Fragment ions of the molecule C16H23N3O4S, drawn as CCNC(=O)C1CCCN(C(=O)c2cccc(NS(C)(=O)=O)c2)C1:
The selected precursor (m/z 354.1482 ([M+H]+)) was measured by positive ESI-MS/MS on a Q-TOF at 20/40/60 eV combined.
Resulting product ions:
above 30% of base peak: 198.022 [C8H8NO3S+]	354.150 [C16H24N3O4S+]
5-30%: 91.042 [C6H5N+]	92.051 [C6H6N+]	108.045 [C6H6NO+]	119.037 [C7H5NO+]	139.123 [C8H15N2+]	281.097 [C13H17N2O3S+]	309.091 [C14H17N2O4S+]	336.139 [C16H22N3O3S+]
below 5%: 80.051 [C5H6N+]	170.027 [C7H8NO2S+]	202.111 [C12H14N2O+]	310.090 [C13H16N3O4S+]
